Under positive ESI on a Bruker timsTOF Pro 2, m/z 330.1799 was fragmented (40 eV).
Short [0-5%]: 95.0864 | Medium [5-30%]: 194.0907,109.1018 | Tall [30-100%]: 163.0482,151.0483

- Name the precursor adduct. [M+H]+
- Neutral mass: 329.1715
- Report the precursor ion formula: C16H23F3N3O+
- Write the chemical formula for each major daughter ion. 194.0907 C7H11F3N3+, 163.0482 C6H6F3N2+, 151.0483 C5H6F3N2+, 109.1018 C8H13+, 95.0864 C7H11+
- Looking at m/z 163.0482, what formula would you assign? C6H6F3N2+
- How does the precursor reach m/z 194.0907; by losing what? C9H12O
- Formula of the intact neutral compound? C16H22F3N3O
- How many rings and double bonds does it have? 6
- Can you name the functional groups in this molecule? amide; imidazole; trifluoromethyl
- Any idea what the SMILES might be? CN(Cc1nccn1CC(F)(F)F)C(=O)CC1CC2CCC1C2
- Which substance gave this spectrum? 2-{bicyclo[2.2.1]heptan-2-yl}-N-methyl-N-{[1-(2,2,2-trifluoroethyl)-1H-imidazol-2-yl]methyl}acetamide
